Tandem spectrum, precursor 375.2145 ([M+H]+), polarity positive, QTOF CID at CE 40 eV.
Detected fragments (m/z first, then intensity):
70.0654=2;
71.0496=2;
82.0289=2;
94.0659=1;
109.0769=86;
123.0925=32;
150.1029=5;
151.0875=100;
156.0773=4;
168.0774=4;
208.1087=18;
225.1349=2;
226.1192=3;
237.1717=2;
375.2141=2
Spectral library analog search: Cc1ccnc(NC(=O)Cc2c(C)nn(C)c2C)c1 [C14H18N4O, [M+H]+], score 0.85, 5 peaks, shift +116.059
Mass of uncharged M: 374.2066
Give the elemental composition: C18H26N6O3
Neutral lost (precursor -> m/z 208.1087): C8H13N3O
What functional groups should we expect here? amide; pyrrolidine; pyrazole; pyrimidine
Structure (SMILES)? Cc1cc(CCC(=O)NC2CCN(c3cc(=O)n(C)c(=O)n3C)C2)nn1C
